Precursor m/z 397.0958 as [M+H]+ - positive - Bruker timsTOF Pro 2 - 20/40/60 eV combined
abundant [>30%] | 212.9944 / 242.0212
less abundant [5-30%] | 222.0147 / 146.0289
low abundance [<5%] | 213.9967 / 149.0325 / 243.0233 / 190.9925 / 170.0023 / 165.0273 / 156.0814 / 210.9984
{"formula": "C17H15F3N4O2S", "smiles": "Cn1cc(S(=O)(=O)N2CC=C(c3ccc(C#N)cc3)CC2)c(C(F)(F)F)n1", "name": "4-(1-{[1-methyl-3-(trifluoromethyl)-1H-pyrazol-4-yl]sulfonyl}-1,2,3,6-tetrahydropyridin-4-yl)benzonitrile"}
